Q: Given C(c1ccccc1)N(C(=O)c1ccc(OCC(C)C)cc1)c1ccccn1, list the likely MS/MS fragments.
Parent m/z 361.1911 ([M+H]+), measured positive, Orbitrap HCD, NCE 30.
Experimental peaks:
  91.0538|1.00
  121.0280|0.55
  121.0391|0.64
  177.0906|0.77
  253.1329|0.15
